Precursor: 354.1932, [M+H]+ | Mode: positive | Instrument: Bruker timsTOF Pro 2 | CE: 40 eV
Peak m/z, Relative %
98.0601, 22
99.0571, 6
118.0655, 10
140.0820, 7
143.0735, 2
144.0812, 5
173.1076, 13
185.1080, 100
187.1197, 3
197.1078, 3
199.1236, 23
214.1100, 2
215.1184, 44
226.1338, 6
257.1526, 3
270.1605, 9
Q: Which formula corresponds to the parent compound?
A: C19H23N5O2
Q: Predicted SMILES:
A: Cc1noc(CN2CCOCC2c2c(C)nn(-c3ccccc3)c2C)n1
